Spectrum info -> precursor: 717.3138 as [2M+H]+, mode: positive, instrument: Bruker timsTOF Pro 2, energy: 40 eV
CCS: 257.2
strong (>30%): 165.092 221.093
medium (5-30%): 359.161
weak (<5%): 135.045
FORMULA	C19H22N2O5
GROUPS	methoxy, urea, benzene ring
NAME	3-[(1,3-dioxaindan-5-yl)methyl]-1-[1-(2,4-dimethoxyphenyl)ethyl]urea
SMILES	COc1ccc(C(C)NC(=O)NCc2ccc3c(c2)OCO3)c(OC)c1
